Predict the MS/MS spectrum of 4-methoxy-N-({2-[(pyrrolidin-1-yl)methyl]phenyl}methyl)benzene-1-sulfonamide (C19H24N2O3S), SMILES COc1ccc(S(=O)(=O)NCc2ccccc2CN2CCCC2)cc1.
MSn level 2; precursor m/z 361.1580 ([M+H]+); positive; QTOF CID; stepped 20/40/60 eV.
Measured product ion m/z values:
# m/z (Th)	Relative
77.039	24.1
105.071	43.2
107.050	21.4
118.066	34.6
123.045	13.3
171.012	19.1
361.159	100.0
Ion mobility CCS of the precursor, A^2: 181.8
